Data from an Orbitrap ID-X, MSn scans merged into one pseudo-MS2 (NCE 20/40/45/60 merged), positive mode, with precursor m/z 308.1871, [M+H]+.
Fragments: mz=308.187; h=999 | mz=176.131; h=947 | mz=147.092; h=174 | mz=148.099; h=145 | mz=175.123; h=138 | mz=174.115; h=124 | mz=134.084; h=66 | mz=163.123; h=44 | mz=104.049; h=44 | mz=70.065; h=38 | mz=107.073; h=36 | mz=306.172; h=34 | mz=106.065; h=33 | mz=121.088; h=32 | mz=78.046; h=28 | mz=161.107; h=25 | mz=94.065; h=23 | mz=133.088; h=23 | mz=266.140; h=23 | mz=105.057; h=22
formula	C18H21N5
smiles	Cc1cc(CNc2ccc(C)c(C#N)n2)cc(N2CCCC2)n1
